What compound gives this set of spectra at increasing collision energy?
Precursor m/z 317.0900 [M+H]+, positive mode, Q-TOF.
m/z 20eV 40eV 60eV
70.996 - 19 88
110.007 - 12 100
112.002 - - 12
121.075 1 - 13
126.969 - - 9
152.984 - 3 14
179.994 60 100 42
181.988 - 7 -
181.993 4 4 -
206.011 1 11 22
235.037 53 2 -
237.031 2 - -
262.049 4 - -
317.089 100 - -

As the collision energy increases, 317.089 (C15H17N4S2+) gives way to 110.007 (C5H4NS+) as the dominant ion.
1. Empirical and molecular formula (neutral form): C15H16N4S2
2. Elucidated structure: Cc1cnn(C2CN(Cc3csc(-c4cccs4)n3)C2)c1
